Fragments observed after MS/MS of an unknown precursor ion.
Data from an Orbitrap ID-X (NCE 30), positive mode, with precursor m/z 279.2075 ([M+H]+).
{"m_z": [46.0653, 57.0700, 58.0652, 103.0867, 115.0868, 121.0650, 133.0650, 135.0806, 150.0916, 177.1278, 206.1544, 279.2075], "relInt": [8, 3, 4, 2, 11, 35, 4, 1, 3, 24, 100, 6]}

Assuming [M+H]+, subtracting the adduct gives 279.2075 - 1.0073 = 278.2002 Da for the neutral.
5 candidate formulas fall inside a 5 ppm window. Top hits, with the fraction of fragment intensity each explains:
C9H26N8S +0.4 ppm, 7%
C13H27FN2O3 -1.2 ppm, 14%
C16H26N2O2 +2.9 ppm, 100%
C14H31O3P -3.1 ppm, 1%
C15H31ClO2 -3.7 ppm, 1%
With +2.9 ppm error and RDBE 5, C16H26N2O2 fits the fragments better than the alternatives.
Here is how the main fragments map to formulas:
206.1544 C13H20NO+, loss of C3H7NO
177.1278 C12H17O+, loss of C4H10N2O
150.0916 C9H12NO+, loss of C7H15NO
133.0650 C9H9O+, loss of C7H18N2O
121.0650 C8H9O+, loss of C8H18N2O
115.0868 C5H11N2O+, loss of C11H16O
58.0652 C3H8N+, loss of C13H19NO2
46.0653 C2H8N+, loss of C14H19NO2
So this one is Evenamide, C16H26N2O2, with SMILES CCCCOc1cccc(CCNCC(=O)N(C)C)c1.
